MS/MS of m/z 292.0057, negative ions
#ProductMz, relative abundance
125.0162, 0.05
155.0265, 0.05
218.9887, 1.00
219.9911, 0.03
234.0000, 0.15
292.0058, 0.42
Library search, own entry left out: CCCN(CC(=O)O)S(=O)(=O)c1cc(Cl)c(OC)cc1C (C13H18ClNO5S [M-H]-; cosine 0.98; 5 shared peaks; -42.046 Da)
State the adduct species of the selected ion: [M-H]-
Candidate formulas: C10H12ClNO5S (+1.7 ppm), C9HF2N7O3 (+7.1 ppm), C6H6Cl2FN9 (+7.7 ppm), C9H9F2N3O2S2 (+8.7 ppm); 57 CHNOPSFCl formulas within 10 ppm
State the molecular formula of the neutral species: C10H12ClNO5S
Give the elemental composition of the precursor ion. C10H11ClNO5S-
Determine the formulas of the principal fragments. 234.0000 C8H9ClNO3S-; 218.9887 C8H8ClO3S-; 155.0265 C8H8ClO-; 125.0162 C7H6Cl-
Proposed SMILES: COc1cc(C)c(S(=O)(=O)NCC(=O)O)cc1Cl
Which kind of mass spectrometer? Bruker timsTOF Pro 2
Collision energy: 20 eV
CCS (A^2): 161.8
